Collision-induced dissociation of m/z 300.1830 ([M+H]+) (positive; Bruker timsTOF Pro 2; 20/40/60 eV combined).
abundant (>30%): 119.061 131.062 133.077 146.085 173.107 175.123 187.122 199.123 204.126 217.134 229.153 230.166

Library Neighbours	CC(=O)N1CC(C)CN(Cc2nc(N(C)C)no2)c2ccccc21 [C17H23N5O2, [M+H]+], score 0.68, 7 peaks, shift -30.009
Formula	C16H21N5O
Smiles	CC(=O)N1CC(C)CN(Cc2cnnn2C)c2ccccc21
